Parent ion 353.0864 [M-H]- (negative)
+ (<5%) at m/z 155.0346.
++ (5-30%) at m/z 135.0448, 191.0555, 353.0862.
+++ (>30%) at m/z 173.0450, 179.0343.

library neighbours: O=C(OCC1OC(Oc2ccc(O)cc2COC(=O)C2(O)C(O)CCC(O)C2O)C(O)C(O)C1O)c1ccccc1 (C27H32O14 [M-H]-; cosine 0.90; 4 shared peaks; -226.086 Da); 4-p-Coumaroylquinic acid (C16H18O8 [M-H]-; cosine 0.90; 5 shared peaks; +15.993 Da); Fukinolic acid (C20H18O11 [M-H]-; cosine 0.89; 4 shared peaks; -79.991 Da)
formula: C16H18O9
precursor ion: C16H17O9-
groups: carboxylic acid, ester, phenol, alcohol, benzene ring
name: Cryptochlorogenic acid
smiles: O=C(C=Cc1ccc(O)c(O)c1)OC1C(O)CC(O)(C(=O)O)CC1O
reported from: Prunus domestica, Morus alba and 24 more
instrument: Orbitrap ID-X
collision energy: NCE 20%
